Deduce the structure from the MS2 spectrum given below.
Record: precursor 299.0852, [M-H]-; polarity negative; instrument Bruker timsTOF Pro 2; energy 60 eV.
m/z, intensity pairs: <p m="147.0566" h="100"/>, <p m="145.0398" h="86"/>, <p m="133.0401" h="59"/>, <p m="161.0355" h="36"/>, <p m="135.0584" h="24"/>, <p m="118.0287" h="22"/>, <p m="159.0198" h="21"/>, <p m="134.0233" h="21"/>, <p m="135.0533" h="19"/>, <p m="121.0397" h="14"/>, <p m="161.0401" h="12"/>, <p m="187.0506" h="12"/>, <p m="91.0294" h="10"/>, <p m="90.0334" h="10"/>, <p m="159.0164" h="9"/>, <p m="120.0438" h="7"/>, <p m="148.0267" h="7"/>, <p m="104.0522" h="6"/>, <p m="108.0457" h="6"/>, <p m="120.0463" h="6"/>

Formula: C13H14F2N2O4
Groups: amide; lactam; benzene ring
Smiles: O=C(CCOCC(F)F)Nc1ccc2c(c1)OCC(=O)N2
Name: 3-(2,2-difluoroethoxy)-N-(3-oxo-3,4-dihydro-2H-1,4-benzoxazin-7-yl)propanamide
